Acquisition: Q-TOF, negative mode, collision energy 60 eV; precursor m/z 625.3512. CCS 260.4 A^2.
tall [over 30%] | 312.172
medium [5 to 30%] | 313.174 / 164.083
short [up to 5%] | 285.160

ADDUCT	[2M-H]-
FORMULA	C18H23N3O2
SMILES	Cc1cc(CCNC(=O)C2CCCc3[nH]ncc32)cc(C)c1O
